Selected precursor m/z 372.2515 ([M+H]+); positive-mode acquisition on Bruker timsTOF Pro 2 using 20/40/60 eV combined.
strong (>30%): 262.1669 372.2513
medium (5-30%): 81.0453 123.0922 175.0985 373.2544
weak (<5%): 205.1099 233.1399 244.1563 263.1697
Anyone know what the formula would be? C19H29N7O
What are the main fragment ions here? 262.1669 C13H20N5O+, 123.0922 C7H11N2+, 81.0453 C4H5N2+
Compound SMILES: CNC(=O)c1nc(C)c(C)c(N2CCC(NCc3nccn3C(C)C)C2)n1
